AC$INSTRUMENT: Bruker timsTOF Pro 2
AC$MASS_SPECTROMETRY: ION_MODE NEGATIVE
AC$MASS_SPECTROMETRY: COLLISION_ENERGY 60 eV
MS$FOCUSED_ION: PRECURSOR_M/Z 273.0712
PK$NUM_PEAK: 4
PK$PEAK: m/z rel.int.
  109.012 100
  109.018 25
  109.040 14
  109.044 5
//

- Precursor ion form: [M-H]-
- Possible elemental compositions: C9H9F3N6O (-1.9 ppm), C14H14N2O2S (+3.2 ppm), C8H17Cl2FN4O (+7.8 ppm); 39 CHNOPSFCl formulas within 10 ppm
- Assigned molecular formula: C14H14N2O2S
- Structure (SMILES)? CC(Sc1ccccc1)C(=O)Nc1ncccc1O
